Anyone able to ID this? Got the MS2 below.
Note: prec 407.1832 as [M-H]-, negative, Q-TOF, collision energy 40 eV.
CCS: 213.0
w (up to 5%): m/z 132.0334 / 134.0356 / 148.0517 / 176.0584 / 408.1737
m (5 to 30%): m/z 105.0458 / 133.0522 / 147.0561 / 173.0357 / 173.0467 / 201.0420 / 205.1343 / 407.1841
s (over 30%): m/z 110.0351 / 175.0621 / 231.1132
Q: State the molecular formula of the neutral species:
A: C21H24N6O3
Q: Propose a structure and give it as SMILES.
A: Cc1ccc(NC(=O)C(C)(C)C)cc1NC(=O)c1cnn(-c2ccc(=O)[nH]n2)c1C
